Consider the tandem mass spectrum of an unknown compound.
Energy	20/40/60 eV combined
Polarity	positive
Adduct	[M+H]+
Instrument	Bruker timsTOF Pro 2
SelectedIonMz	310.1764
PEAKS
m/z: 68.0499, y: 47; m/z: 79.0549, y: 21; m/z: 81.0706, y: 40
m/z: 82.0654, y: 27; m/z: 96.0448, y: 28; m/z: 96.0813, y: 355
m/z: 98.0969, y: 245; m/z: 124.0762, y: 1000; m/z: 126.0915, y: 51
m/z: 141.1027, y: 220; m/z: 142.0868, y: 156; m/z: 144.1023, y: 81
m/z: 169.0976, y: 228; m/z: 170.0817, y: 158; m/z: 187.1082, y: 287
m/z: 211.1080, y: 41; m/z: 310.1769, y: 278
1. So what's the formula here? C15H23N3O4
2. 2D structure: CC1CC(C(=O)O)CN(C(=O)NC2CC(=O)N(C3CC3)C2)C1
